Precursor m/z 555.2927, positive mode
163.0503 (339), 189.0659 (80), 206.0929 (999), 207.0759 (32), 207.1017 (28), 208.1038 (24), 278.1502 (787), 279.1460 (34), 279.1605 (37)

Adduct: [2M+H]+
Formula: C14H19N3O3
Rdbe: 7
Smiles: CC1(C)COCCN1C(=O)c1cccc(NC(N)=O)c1
Name: [3-(3,3-dimethylmorpholine-4-carbonyl)phenyl]urea
Instrument: Bruker timsTOF Pro 2
Collision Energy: 40 eV
Ccs: 228.9
